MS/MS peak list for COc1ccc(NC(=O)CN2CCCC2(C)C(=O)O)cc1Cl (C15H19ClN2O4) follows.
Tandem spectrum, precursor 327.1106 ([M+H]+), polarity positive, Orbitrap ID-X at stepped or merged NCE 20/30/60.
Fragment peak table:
- s (over 30%): 84.081 [C5H10N+],96.081 [C6H10N+],114.091 [C6H12NO+],142.086 [C7H12NO2+],281.106 [C14H18ClN2O2+]
- m (5 to 30%): 327.111 [C15H20ClN2O4+]
- w (up to 5%): 67.054 [C5H7+],97.088 [C6H11N+],124.076 [C7H10NO+],148.039 [C8H6NO2+],163.063
